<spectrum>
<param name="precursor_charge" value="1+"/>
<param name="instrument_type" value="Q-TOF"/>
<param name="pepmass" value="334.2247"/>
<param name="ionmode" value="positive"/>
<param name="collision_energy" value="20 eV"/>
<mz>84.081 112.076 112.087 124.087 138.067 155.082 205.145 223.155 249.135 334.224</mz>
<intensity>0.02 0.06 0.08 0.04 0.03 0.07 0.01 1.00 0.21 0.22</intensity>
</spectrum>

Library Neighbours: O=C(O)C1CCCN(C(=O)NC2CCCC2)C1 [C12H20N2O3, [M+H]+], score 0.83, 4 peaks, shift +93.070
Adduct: [M+H]+
Formula: C17H27N5O2
Smiles: O=C(NC1CCCC1)N1CCCC(C(=O)Nc2cc(CC)n[nH]2)C1
Name: N1-cyclopentyl-N3-(3-ethyl-1H-pyrazol-5-yl)piperidine-1,3-dicarboxamide
